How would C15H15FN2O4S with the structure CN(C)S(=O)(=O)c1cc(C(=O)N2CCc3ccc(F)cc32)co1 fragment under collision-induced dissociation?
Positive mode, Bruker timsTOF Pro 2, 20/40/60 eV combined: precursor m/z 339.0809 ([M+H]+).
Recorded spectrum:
intense, > 30 %: 82.065 / 167.073 / 168.081 / 202.017 / 339.081
moderate, 5–30 %: 95.013 / 110.061 / 130.065
